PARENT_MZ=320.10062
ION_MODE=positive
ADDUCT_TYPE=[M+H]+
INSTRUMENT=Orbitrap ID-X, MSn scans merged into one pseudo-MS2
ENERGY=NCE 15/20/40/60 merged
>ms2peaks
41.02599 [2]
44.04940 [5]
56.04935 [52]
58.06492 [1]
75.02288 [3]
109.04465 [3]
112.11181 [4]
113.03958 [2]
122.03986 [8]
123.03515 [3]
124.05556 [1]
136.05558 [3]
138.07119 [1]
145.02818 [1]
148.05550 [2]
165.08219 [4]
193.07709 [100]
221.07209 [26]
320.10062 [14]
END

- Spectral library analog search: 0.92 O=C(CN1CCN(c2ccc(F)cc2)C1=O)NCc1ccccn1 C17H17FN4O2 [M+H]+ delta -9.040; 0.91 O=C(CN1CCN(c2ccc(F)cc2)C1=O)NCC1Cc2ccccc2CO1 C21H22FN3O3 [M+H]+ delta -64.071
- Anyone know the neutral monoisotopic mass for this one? 319.0944
- Empirical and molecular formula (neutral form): C13H13F4N3O2
- Annotated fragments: 221.07209 C11H10FN2O2+, 193.07709 C10H10FN2O+, 56.04935 C3H6N+
- Are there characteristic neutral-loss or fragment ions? 109.04465 = fluorobenzyl
- Structure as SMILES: O=C(CN1CCN(c2ccc(F)cc2)C1=O)NCC(F)(F)F
